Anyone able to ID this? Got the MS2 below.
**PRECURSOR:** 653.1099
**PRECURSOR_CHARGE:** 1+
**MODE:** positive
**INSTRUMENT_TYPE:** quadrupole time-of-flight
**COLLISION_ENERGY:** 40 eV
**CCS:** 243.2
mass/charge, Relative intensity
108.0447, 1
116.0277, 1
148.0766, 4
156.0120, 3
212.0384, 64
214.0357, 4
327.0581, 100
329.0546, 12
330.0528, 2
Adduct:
[2M+H]+
How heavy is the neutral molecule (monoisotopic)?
326.0507
Precursor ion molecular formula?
C24H29N8O6S4+
Assigned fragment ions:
327.0581 C12H15N4O3S2+; 156.0120 C6H6NO2S+; 148.0766 C9H10NO+
What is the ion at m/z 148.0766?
C9H10NO+
Elemental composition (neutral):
C12H14N4O3S2
Sum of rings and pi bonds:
8
Which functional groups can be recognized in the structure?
amide; sulfonamide; benzene ring
Predicted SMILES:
CCC(=O)Nc1ccc(S(=O)(=O)Nc2nnc(C)s2)cc1
Which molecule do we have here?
N-{4-[(5-methyl-1,3,4-thiadiazol-2-yl)sulfamoyl]phenyl}propanamide
